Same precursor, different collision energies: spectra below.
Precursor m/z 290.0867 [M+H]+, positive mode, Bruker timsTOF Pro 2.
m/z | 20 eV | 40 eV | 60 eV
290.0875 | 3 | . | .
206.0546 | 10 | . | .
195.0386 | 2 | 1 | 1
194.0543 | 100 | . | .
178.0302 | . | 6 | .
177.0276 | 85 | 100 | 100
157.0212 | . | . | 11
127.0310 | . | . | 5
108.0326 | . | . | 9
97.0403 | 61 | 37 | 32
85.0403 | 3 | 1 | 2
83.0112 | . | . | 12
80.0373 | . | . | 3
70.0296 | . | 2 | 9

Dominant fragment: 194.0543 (C6H7F3N3O+) at low energy, 177.0276 (C6H4F3N2O+) at high energy.
Q: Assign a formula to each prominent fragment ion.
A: 194.0543 C6H7F3N3O+; 177.0276 C6H4F3N2O+; 157.0212 C6H3F2N2O+; 83.0112 C2H2F3+
Q: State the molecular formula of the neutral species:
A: C10H10F3N5O2
Q: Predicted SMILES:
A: c1(C(=O)NCc2c[nH]c(=O)[nH]2)ccn(CC(F)(F)F)n1
